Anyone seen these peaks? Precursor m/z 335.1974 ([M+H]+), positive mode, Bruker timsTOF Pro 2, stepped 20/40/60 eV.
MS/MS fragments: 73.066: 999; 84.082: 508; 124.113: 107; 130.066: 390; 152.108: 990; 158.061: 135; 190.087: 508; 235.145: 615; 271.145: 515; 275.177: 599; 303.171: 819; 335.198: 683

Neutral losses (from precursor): CH4O (methanol) to 303.171. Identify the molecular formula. C18H26N2O4. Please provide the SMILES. CC(C)(OC)C(=O)N1CCC(Nc2cccc(C(=O)OC)c2)CC1.
